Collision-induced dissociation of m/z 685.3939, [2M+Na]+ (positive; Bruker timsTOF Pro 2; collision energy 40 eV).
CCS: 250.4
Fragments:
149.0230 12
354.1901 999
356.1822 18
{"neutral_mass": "331.2008", "formula": "C17H25N5O2", "fragments": "354.1901 C17H25N5NaO2+"}
